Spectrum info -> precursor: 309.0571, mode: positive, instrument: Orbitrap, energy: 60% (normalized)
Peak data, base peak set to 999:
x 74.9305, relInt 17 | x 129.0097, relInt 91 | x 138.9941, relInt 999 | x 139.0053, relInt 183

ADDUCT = [M+H]+
NEUTRAL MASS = 308.0499
PRECURSOR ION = C13H14ClN4OS+
FRAGMENTS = 138.9941 C7H4ClO+
FORMULA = C13H13ClN4OS
RDBE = 9
GROUPS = amide, thioether, benzene ring, aryl chloride
SMILES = CSc1nnc2n1CCCN2C(=O)c1ccc(Cl)cc1
NAME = 8-(4-chlorobenzoyl)-5,6,7,8-tetrahydro[1,2,4]triazolo[4,3-a]pyrimidin-3-yl methyl sulfide
